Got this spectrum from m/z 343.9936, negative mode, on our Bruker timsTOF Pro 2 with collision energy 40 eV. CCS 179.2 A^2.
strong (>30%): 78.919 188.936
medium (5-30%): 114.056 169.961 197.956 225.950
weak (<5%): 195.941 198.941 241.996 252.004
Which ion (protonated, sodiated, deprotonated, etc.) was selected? [M-H]-
Neutral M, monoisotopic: 345.0012
Key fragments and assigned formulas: 225.950 C8H5BrNO2-, 197.956 C7H5BrNO-, 188.936 C6H3BrFO-, 114.056 C5H8NO2-, 78.919 Br-
Determine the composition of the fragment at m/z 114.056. C5H8NO2-
Top-ranked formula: C13H13BrFNO4
IHD? 7
Give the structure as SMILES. O=C(O)C1CCN(C(=O)COc2ccc(Br)cc2F)C1
